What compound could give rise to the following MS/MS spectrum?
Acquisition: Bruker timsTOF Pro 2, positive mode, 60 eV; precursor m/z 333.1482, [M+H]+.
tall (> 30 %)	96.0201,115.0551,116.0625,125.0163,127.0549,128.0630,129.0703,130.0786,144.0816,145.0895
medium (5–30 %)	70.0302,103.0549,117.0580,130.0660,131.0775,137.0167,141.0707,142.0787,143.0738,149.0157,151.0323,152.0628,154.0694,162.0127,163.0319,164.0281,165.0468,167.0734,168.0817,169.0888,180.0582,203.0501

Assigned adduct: [M+H]+. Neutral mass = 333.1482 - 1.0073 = 332.1409 Da.
59 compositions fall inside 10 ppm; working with C17H21ClN4O (+1.6 ppm; RDBE 9).
Consistent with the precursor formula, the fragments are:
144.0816 C10H10N+, loss of C7H12ClN3O
130.0786 C10H10+, loss of C7H12ClN4O
129.0703 C10H9+, loss of C7H13ClN4O
128.0630 C10H8+, loss of C7H14ClN4O
127.0549 C10H7+, loss of C7H15ClN4O
125.0163 C7H6Cl+, loss of C10H16N4O; chlorobenzyl
115.0551 C9H7+, loss of C8H15ClN4O
Final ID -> Clc1ccc(C2CCN(C(=O)c3cn(C(C)(C)C)nn3)C2)cc1 | C17H21ClN4O
